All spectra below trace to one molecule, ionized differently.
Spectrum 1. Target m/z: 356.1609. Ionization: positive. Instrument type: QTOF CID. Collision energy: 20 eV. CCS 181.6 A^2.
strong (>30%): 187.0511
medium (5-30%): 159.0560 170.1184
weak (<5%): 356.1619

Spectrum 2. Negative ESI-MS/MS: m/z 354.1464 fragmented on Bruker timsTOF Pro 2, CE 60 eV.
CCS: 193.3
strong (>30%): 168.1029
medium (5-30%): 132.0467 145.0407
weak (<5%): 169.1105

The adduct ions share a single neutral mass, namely 355.1536 from 356.1609 as [M+H]+; 355.1537 from 354.1464 as [M-H]-.
What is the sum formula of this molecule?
C19H21N3O4
Fragment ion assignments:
from the [M-H]- precursor, 168.1029 C9H14NO2-; 145.0407 C8H5N2O-; 132.0467 C8H6NO-
What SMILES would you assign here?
O=C(O)C1CC2CCCCC2N1C(=O)Cn1ncc2ccccc2c1=O
